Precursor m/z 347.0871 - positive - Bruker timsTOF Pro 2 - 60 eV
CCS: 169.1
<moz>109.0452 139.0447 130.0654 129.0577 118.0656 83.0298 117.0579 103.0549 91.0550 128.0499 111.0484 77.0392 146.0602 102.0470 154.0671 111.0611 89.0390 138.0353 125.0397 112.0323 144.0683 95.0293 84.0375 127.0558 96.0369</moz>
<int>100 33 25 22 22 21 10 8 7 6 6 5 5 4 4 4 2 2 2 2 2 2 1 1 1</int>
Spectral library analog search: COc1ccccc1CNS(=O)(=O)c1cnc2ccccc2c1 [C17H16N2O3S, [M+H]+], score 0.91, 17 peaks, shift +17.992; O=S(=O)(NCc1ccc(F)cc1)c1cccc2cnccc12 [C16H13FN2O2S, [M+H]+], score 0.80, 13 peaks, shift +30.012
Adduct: [M+H]+
Which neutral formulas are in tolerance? C11H23ClN2O4S2 (+3.0 ppm), C17H15FN2O3S (+3.1 ppm), C10H23N2O5PS2 (+3.5 ppm); 113 CHNOPSFCl formulas within 10 ppm
Q: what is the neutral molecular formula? C17H15FN2O3S
Formula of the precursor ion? C17H16FN2O3S+
Which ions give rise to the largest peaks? 154.0671 C8H9FNO+; 130.0654 C9H8N+; 129.0577 C9H7N+; 128.0499 C9H6N+; 118.0656 C8H8N+; 117.0579 C8H7N+; 109.0452 C7H6F+; 83.0298 C5H4F+
Key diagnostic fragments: 109.0452 = fluorobenzyl
Sum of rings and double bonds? 11
Inferred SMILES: COc1ccc(F)cc1CNS(=O)(=O)c1cnc2ccccc2c1
